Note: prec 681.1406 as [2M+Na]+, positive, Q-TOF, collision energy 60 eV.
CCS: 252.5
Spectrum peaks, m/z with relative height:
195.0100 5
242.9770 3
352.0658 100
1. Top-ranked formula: C14H19NO4S2
2. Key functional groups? ester, methoxy, sulfonamide, piperidine, pyrrolidine, thiophene
3. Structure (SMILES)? O=C(OC)c1scc(C)c1S(=O)(=O)N1CC2C(C1)C2(C)C
